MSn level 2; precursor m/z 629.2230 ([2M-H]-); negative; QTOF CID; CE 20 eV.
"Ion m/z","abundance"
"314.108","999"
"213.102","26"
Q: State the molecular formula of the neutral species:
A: C15H17N5OS
Q: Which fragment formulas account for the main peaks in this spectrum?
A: 314.108 C15H16N5OS-
Q: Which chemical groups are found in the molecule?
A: urea, benzene ring, indole
Q: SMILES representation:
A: CCc1cccc2c(CCNC(=O)Nc3nncs3)c[nH]c12
